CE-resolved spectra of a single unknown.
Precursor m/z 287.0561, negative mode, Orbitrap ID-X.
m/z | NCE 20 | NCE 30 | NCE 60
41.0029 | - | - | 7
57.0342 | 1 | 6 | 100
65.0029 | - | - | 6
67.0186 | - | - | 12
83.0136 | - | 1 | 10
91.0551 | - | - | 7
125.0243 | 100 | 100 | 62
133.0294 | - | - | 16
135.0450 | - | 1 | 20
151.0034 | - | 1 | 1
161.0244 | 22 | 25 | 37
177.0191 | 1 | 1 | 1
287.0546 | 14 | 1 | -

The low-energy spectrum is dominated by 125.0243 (C6H5O3-), the high-energy spectrum by 57.0342 (C3H5O-).
{"adduct": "[M-H]-", "formula": "C15H12O6", "name": "4H-1-Benzopyran-4-one, 2-(2,6-dihydroxyphenyl)-2,3-dihydro-5,7-dihydroxy-, (2S)-", "smiles": "O=C1CC(c2c(O)cccc2O)Oc2cc(O)cc(O)c21"}
